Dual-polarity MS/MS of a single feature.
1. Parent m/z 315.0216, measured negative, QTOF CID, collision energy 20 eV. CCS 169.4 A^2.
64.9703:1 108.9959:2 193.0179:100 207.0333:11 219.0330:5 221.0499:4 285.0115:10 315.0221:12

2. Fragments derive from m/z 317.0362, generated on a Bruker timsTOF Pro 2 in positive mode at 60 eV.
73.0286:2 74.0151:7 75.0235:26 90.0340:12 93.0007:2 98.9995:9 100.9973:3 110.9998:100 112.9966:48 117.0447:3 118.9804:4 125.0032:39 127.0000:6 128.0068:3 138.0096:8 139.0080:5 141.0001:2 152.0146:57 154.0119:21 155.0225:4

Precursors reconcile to 316.0289 from 315.0216 as [M-H]-, 316.0289 from 317.0362 as [M+H]+.
- Anyone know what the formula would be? C12H13ClN2O4S
- For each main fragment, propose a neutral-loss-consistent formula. from the [M-H]- precursor, 285.0115 C11H10ClN2O3S-; 207.0333 C10H8ClN2O-; 193.0179 C9H6ClN2O-
- Compound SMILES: CC(c1nc(-c2ccc(Cl)cc2)no1)S(=O)(=O)CCO
